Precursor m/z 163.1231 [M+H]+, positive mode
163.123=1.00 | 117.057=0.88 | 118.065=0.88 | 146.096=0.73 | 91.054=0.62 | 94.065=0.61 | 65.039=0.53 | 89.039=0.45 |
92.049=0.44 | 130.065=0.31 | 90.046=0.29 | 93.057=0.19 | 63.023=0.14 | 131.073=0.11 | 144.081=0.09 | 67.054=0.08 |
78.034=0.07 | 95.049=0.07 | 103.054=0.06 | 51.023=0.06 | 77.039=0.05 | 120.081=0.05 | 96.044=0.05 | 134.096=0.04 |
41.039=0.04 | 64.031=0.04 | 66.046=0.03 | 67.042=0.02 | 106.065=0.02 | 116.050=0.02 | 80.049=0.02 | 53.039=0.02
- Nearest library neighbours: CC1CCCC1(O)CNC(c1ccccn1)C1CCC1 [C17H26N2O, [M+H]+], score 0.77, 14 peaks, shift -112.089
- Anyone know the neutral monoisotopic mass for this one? 162.1157
- Which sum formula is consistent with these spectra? C10H14N2
- MS2 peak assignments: 146.096 C10H12N+, 118.065 C8H8N+, 117.057 C8H7N+
- Neutral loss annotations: H3N (ammonia) to 146.096
- Chemical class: Alkaloids and derivatives
- Tentative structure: c1cncc(C2CCCCN2)c1
- What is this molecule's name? 3-(piperidin-2-yl)pyridine
- Instrument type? Orbitrap ID-X, MSn scans merged into one pseudo-MS2
- CE: merged NCE 20/40/45/60
